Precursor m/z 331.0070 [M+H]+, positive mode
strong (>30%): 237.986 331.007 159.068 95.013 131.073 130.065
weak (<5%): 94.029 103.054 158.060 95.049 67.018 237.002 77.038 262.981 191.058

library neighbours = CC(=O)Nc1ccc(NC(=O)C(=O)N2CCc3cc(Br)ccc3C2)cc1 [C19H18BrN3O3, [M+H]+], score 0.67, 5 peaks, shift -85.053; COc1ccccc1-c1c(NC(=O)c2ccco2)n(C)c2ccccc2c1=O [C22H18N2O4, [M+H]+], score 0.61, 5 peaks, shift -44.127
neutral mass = 330.0004
formula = C15H11BrN2O2
precursor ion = C15H12BrN2O2+
smiles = n1c(C)cc(NC(=O)c2ccco2)c2cc(Br)ccc12
name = N-(6-bromo-2-methylquinolin-4-yl)furan-2-carboxamide
instrument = Orbitrap ID-X, MSn scans merged into one pseudo-MS2
collision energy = merged NCE 20/40/45/60
